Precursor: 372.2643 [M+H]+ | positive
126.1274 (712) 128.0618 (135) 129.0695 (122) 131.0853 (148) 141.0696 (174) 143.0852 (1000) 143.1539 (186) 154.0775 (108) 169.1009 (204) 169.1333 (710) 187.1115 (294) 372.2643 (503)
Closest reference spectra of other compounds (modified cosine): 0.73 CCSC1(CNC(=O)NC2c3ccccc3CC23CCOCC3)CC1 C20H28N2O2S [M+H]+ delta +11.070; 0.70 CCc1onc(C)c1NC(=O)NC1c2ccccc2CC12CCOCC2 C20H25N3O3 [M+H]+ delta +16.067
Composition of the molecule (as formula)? C22H33N3O2
Precursor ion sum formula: C22H34N3O2+
Major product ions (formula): 169.1333 C9H17N2O+, 143.0852 C11H11+, 126.1274 C8H16N+
RDB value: 8
Can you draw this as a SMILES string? CC(CN1CCCCC1)NC(=O)NC1c2ccccc2CC12CCOCC2
Instrument: Orbitrap ID-X
Which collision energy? merged NCE 20/30/45/60
